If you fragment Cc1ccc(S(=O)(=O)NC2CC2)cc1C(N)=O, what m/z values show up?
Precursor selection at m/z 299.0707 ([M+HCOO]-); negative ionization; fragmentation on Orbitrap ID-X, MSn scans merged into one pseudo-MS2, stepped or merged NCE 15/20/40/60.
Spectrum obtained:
m/e	intensity	ion
253.0639	100	C11H13N2O3S-
224.0253	5	C9H8N2O3S-
210.0587	17	C10H12NO2S-
206.0148	5	C9H6N2O2S-
198.0223	63	C8H8NO3S-
155.0167	10	C7H7O2S-
134.0608	25	C8H8NO-
133.0530	6	C8H7NO-
120.0121	11	C3H6NO2S-
64.9699	11	HO2S-
63.9621	34	O2S-
44.9976	5
41.9982	68	CNO-
